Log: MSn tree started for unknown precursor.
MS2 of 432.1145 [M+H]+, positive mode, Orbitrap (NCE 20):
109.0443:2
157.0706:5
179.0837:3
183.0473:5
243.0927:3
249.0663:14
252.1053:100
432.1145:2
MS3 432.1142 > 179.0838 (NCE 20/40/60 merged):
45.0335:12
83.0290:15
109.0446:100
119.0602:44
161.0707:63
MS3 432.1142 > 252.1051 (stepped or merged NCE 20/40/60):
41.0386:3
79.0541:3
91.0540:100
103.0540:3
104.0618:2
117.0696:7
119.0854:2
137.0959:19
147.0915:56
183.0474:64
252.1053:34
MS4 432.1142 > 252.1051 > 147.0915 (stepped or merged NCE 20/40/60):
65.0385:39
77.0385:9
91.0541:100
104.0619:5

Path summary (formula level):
C21H23ClN3O3S+ -(C8H5ClN2O)-> C13H18NO2S+
Candidate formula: C21H22ClN3O3S. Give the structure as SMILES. CCCc1ccc(S(=O)(=O)N2CCCC2c2nc(-c3ccc(Cl)cc3)no2)cc1. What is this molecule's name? 3-(4-CHLOROPHENYL)-5-[1-(4-PROPYLBENZENESULFONYL)PYRROLIDIN-2-YL]-1,2,4-OXADIAZOLE.
